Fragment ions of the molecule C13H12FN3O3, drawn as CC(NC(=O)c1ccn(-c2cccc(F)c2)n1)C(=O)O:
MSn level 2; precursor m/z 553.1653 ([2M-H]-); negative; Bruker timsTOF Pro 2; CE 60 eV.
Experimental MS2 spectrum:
intense, above 30% of base peak: 161.0517 [C9H6FN2-] | moderate, 5-30%: 110.0407, 134.0403, 276.0795 [C13H11FN3O3-] | faint, below 5%: 136.0550
